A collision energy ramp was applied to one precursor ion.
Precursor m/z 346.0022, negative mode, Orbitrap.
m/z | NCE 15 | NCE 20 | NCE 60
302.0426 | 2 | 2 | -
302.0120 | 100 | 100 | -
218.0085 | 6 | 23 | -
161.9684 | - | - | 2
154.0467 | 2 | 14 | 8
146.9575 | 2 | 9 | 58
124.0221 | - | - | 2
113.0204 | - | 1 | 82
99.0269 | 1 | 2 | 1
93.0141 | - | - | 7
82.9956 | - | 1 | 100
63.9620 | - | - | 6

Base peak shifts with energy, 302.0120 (C12H10F2NO2S2-) first, then 82.9956 (C4H3S-) at the top of the ramp.
Q: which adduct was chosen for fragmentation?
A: [M-H]-
Q: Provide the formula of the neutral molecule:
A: C13H11F2NO4S2
Q: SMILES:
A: CC(NS(=O)(=O)c1ccsc1C(=O)O)c1ccc(F)c(F)c1
